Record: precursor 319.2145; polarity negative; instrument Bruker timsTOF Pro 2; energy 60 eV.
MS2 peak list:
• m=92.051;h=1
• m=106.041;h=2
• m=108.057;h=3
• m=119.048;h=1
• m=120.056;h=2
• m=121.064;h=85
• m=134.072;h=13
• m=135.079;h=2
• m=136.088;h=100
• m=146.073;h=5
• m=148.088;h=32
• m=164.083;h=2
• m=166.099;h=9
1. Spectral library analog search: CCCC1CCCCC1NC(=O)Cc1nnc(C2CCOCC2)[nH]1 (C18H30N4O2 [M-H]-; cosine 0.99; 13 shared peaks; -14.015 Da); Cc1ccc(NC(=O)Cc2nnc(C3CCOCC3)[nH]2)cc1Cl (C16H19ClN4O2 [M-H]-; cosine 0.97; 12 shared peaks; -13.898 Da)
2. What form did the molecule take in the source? [M-H]-
3. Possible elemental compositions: C17H28N4O2 (+1.7 ppm), C15H27F3N4 (+9.4 ppm), C12H26F2N8 (-9.6 ppm); 12 CHNOPSFCl formulas within 10 ppm
4. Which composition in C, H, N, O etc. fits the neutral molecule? C17H28N4O2
5. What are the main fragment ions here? 148.088 C8H10N3-; 136.088 C7H10N3-; 121.064 C8H9O-
6. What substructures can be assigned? amide
7. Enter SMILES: CC1(C)CCCCC1NC(=O)Cc1nnc(C2CCOCC2)[nH]1
